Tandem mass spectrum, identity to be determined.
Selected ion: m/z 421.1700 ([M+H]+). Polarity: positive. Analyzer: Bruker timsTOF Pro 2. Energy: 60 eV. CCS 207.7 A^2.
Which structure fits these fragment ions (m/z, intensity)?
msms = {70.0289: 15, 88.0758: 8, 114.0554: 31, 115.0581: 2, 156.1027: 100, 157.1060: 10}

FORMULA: C23H24N4O2S
GROUPS: amide; thioether; benzene ring; morpholine
SMILES: N1(C(=O)CCCSc2nnc(-c3ccccc3)c(-c3ccccc3)n2)CCOCC1
